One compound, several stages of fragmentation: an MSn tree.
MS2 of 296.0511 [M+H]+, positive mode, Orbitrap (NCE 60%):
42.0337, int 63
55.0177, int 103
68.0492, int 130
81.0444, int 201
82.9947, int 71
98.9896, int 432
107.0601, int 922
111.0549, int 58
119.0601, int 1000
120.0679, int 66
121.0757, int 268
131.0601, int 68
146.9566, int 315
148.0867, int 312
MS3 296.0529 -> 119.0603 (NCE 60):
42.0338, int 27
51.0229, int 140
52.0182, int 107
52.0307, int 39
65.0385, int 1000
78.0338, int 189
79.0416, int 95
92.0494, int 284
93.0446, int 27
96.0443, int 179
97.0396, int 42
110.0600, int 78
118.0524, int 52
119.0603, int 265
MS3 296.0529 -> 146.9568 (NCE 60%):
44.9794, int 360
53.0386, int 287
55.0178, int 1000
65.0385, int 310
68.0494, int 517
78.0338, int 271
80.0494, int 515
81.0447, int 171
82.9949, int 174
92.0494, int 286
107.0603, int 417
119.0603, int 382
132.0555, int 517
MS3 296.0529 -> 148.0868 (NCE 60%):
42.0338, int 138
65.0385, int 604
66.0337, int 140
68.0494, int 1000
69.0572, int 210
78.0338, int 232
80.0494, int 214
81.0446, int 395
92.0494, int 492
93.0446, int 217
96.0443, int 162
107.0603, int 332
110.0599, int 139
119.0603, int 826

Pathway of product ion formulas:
C12H14N3O2S2+ -(C5H7NO2S2)-> C7H7N2+
C12H14N3O2S2+ -(C8H11N3)-> C4H3O2S2+
C12H14N3O2S2+ -(C4H4O2S2)-> C8H10N3+
Q: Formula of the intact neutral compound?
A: C12H13N3O2S2
Q: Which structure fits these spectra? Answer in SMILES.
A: O=S(=O)(c1cccs1)N1CCC(c2cnccn2)C1
